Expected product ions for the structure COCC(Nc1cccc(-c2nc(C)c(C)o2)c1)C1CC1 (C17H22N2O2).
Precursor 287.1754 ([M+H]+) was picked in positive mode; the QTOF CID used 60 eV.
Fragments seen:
65.039: 29 "C5H5+"
67.054: 41 "C5H7+"
77.038: 21 "C6H5+"
92.049: 100 "C6H6N+"
104.049: 32
115.055: 17
116.050: 27
118.030: 26
118.065: 21 "C8H8N+"
119.061: 42
120.045: 26
130.065: 29 "C9H8N+"
143.060: 16 "C9H7N2+"
145.077: 40 "C9H9N2+"
161.084: 46 "C10H11NO+"
CCS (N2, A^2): 173.2
